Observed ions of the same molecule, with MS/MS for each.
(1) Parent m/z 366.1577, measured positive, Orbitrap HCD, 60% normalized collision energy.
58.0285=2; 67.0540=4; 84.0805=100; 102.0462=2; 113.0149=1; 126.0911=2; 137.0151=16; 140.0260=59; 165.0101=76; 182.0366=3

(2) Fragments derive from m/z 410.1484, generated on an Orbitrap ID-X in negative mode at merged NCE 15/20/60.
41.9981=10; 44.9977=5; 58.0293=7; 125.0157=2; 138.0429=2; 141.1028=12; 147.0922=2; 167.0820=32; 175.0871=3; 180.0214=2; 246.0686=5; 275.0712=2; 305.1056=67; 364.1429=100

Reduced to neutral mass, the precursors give 365.1504 from 366.1577 as [M+H]+, 365.1502 from 410.1484 as [M+HCOO]-.
Provide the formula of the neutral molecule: C18H24ClN3O3. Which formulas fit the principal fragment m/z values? from the [M+HCOO]- precursor, 364.1429 C18H23ClN3O3-; 305.1056 C16H18ClN2O2-; 167.0820 C8H11N2O2-; 141.1028 C7H13N2O-; 41.9981 CNO-. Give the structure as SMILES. CNC(=O)C1(NC(=O)CC(NC(C)=O)c2ccc(Cl)cc2)CCCC1.
